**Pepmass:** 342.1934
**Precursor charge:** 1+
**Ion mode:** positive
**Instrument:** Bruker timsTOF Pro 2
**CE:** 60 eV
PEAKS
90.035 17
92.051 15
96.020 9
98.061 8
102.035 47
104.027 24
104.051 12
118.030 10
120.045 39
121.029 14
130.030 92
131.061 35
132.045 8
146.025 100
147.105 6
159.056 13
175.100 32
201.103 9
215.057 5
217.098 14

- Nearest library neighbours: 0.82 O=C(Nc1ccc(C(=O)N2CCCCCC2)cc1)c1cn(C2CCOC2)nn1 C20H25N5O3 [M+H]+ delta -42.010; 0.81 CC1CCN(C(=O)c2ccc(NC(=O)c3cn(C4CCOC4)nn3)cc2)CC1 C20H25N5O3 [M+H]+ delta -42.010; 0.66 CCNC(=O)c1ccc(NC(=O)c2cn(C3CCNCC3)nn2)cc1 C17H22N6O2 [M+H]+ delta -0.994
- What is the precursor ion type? [M+H]+
- MONOISOTOPIC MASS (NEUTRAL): 341.1852
- Composition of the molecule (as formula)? C18H23N5O2
- Structure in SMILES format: CC(C)(C)n1cc(C(=O)Nc2ccc(C(=O)N3CCCC3)cc2)nn1
- Record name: 1-tert-butyl-N-[4-(pyrrolidine-1-carbonyl)phenyl]-1H-1,2,3-triazole-4-carboxamide
